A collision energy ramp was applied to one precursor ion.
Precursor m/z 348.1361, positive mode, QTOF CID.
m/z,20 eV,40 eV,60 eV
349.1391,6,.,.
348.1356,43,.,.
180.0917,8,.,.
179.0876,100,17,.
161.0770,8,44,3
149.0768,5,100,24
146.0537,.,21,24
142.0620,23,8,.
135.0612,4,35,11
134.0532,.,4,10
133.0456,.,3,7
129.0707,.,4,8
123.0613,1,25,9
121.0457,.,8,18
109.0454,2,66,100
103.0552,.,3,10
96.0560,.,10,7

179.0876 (C11H12FO+) is most intense at low collision energy but is overtaken by 109.0454 (C7H6F+) at high collision energy.
ADDUCT: [M+H]+
FRAGMENTS: 179.0876 C11H12FO+, 161.0770 C11H10F+, 149.0768 C10H10F+, 135.0612 C9H8F+, 123.0613 C8H8F+, 121.0457 C8H6F+, 109.0454 C7H6F+
FORMULA: C17H18FN3O4
SMILES: O=C(O)Cn1ccc(NC(=O)C2(c3cccc(F)c3)CCOCC2)n1
NAME: 2-{3-[4-(3-fluorophenyl)oxane-4-amido]-1H-pyrazol-1-yl}acetic acid
